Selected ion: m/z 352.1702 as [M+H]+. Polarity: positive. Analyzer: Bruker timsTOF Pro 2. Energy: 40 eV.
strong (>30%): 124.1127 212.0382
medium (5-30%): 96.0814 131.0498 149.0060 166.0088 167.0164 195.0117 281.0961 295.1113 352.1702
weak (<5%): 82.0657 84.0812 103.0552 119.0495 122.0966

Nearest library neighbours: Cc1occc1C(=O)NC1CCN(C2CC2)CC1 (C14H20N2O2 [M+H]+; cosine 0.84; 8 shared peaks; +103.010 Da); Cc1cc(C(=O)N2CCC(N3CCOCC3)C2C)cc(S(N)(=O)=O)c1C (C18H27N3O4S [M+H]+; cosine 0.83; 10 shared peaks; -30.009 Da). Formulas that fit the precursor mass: C14H23F6NO2 (-1.1 ppm), C17H25N3O3S (+3.6 ppm), C18H26NO4P (+8.5 ppm); 47 CHNOPSFCl formulas within 10 ppm. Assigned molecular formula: C17H25N3O3S. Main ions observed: 212.0382 C9H10NO3S+, 195.0117 C9H7O3S+, 167.0164 C8H7O2S+, 124.1127 C8H14N+, 96.0814 C6H10N+. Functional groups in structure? amide, tertiary amine, sulfonamide, benzene ring, piperidine. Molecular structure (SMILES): C1CC(NC(=O)c2cc(C)c(C)c(S(N)(=O)=O)c2)CCN1C1CC1.
